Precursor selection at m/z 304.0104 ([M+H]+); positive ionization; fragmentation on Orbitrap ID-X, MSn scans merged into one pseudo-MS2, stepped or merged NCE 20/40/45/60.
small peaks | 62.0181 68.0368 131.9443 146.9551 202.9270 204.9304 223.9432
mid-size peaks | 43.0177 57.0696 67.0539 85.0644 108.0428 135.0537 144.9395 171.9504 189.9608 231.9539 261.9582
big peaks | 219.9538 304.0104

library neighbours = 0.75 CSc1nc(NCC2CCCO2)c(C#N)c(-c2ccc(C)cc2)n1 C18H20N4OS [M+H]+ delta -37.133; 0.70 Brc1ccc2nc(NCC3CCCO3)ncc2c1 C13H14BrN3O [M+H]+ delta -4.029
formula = C10H14BrN3OS
smiles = n1c(SC)ncc(Br)c1NCC1CCCO1
name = 5-bromo-2-(methylsulfanyl)-N-[(oxolan-2-yl)methyl]pyrimidin-4-amine
